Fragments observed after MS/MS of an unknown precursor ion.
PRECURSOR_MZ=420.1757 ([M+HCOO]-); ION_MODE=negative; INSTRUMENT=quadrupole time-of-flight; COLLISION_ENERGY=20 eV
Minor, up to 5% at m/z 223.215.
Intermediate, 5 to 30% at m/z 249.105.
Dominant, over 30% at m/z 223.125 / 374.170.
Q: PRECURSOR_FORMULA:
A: C21H24F2N3O4-
Q: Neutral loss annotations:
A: CH2O2 (formic acid from the adduct) to 374.170
Q: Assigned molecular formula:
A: C20H23F2N3O2
Q: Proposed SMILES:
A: CCCC(NC(=O)NCc1ccc(F)cc1)C(=O)NCc1ccc(F)cc1
